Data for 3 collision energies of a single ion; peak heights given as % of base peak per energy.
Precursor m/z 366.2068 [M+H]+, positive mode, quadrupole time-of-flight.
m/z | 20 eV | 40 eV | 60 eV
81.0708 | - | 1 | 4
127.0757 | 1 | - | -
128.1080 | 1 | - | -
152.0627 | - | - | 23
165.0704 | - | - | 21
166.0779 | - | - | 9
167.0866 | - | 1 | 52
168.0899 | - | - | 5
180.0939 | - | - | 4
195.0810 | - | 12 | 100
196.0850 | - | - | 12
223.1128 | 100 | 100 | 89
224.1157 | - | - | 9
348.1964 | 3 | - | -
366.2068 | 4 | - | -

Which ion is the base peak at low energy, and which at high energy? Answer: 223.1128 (C16H15O+) and 195.0810 (C14H11O+), respectively.
What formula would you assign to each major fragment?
223.1128 C16H15O+; 195.0810 C14H11O+; 167.0866 C13H11+; 165.0704 C13H9+; 152.0627 C12H8+
Based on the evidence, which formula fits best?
C23H27NO3
Identify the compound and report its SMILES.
O=C(NCc1ccc(-c2ccc3c(c2)CCCO3)cc1)C1CCC(O)CC1
